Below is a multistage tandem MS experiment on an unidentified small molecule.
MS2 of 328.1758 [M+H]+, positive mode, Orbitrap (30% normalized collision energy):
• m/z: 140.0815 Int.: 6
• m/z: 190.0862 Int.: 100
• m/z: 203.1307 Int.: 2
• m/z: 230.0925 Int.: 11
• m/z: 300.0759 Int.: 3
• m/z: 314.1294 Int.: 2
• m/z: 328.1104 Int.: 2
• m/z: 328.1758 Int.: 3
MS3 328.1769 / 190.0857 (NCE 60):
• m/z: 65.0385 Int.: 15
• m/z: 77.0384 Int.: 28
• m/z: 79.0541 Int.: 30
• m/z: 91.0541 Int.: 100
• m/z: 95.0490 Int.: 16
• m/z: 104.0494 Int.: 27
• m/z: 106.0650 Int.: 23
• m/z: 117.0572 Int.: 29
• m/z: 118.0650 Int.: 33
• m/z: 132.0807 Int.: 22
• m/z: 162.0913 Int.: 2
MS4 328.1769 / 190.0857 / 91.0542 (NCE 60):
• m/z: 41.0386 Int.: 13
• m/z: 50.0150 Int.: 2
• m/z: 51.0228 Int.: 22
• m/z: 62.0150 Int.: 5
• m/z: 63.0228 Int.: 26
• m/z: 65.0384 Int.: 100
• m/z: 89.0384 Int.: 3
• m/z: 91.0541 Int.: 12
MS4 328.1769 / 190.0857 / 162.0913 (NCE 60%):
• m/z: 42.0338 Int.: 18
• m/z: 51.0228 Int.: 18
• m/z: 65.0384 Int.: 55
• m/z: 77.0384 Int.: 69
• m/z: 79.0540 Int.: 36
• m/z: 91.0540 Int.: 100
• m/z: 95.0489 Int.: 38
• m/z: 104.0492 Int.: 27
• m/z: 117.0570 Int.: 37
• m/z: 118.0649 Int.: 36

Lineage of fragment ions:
C17H22N5O2+, minus C6H10N4 gives C11H12NO2+, minus CO gives C10H12NO+
FORMULA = C17H21N5O2
SMILES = O=C(c1ccc(N2CCOCC2)cc1)N1CC(Cn2ccnn2)C1
